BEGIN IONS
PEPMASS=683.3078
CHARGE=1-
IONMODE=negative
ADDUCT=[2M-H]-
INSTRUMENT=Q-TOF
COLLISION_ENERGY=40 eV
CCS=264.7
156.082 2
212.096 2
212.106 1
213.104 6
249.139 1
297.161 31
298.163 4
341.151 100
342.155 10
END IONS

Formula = C19H22N2O4
Groups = carboxylic acid; amide; benzene ring
Smiles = O=C(O)CN(C(=O)c1ccc(-c2ccccc2)n1C)C1CCOCC1
